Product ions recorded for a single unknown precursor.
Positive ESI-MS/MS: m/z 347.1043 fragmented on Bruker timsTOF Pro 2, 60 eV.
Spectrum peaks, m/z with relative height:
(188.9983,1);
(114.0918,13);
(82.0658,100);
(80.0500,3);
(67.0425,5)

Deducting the [M+H]+ adduct from the precursor gives 347.1043 - 1.0073 = 346.0970 Da.
Elemental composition C14H20Cl2N4O2 (+2.0 ppm, RDBE 6), picked from 102 formulas within 10 ppm.
Product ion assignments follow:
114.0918 C6H12NO+, loss of C8H9Cl2N3O
82.0658 C5H8N+, loss of C9H13Cl2N3O2
67.0425 C4H5N+, loss of C10H16Cl2N3O2
So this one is (2S,4S)-N-{2-[(3,5-dichloropyridin-2-yl)amino]ethyl}-4-methoxy-1-methylpyrrolidine-2-carboxamide, C14H20Cl2N4O2, with SMILES COC1CC(C(=O)NCCNc2ncc(Cl)cc2Cl)N(C)C1.
